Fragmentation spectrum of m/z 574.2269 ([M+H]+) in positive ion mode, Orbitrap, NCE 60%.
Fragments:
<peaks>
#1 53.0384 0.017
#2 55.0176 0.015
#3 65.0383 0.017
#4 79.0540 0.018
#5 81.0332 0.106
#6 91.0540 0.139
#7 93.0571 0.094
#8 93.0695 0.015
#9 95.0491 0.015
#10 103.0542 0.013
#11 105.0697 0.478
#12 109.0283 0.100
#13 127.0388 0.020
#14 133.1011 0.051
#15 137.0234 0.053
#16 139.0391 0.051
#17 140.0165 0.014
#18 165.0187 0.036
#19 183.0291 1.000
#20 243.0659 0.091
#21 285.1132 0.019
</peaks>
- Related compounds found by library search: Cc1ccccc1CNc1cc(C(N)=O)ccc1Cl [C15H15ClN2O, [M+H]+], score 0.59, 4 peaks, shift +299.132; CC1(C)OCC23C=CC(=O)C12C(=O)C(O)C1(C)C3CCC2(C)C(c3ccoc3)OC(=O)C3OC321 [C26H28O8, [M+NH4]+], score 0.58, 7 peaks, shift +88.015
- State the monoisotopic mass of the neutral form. 573.2185
- Based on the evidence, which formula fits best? C33H35NO6S
- Major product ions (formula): 243.0659 C14H11O4+; 139.0391 C7H7O3+; 137.0234 C7H5O3+; 109.0283 C6H5O2+; 105.0697 C8H9+; 93.0571 C6H7N+; 91.0540 C7H7+; 81.0332 C5H5O+
- Output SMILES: CC(C)c1ccccc1Cc1cc(C(=O)Nc2ccc(S(=O)(=O)c3ccccc3C(C)(C)C)cc2)c(O)c(O)c1O
- Name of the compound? TW-37
